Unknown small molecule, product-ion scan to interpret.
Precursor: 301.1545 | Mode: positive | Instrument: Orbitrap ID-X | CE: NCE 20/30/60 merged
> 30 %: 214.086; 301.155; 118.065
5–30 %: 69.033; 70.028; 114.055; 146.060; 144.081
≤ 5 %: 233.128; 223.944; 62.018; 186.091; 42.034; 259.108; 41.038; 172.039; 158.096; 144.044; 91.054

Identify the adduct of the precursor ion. [M+H]+. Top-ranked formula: C17H20N2O3. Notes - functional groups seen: amide; benzene ring; morpholine. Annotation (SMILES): O=C(c1cccc2c1CCN2C(=O)C1CC1)N1CCOCC1.
